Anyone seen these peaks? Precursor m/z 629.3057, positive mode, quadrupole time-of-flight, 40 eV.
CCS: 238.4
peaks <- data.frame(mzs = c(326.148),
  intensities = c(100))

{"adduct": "[2M+Na]+", "neutral_mass": "303.1583", "formula": "C16H21N3O3", "precursor_ion": "C32H42N6NaO6+", "fragments": "326.148 C16H21N3NaO3+"}
